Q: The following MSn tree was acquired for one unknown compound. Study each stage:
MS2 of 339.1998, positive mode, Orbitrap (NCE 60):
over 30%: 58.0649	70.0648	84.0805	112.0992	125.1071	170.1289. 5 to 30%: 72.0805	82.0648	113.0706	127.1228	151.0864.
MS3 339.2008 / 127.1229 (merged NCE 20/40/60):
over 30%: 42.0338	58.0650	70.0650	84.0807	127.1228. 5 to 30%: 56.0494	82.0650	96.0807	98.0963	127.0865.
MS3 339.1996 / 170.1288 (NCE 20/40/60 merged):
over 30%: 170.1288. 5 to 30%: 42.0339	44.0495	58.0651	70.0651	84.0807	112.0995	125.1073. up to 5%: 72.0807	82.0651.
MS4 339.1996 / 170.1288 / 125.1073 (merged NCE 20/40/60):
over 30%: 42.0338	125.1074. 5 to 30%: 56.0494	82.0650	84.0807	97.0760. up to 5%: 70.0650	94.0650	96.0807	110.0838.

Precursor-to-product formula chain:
C14H26F3N4O2+, minus C7H11F3N2O2 gives C7H15N2+
C14H26F3N4O2+, minus C6H10F3NO gives C8H16N3O+, minus CH3NO gives C7H13N2+
- Give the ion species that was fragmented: [M+H]+
- Which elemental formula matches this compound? C14H25F3N4O2
- SMILES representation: CN1CCN(C)C(CNC(=O)N2CCC(O)(C(F)(F)F)CC2)C1
- State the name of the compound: N-[(1,4-dimethylpiperazin-2-yl)methyl]-4-hydroxy-4-(trifluoromethyl)piperidine-1-carboxamide
